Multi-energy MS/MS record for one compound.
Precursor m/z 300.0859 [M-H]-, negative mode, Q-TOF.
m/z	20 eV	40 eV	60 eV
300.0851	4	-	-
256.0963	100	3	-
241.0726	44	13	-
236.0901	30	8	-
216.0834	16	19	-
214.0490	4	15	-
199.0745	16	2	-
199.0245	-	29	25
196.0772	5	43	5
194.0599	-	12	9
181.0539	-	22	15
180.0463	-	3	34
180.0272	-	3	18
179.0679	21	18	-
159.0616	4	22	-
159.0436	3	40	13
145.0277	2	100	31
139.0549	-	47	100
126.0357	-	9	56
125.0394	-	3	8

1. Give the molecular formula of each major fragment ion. 256.0963 C13H13F3NO-, 241.0726 C12H10F3NO-, 216.0834 C13H11FNO-, 214.0490 C10H7F3NO-, 199.0245 C9H4F3NO-, 196.0772 C13H10NO-, 194.0599 C13H8NO-, 180.0272 C9H4F2NO-
2. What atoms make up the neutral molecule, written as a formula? C14H14F3NO3
3. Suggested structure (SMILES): CN(Cc1cccc(C(F)(F)F)c1)C(=O)C1(C(=O)O)CC1
4. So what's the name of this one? 1-[methyl({[3-(trifluoromethyl)phenyl]methyl})carbamoyl]cyclopropane-1-carboxylic acid
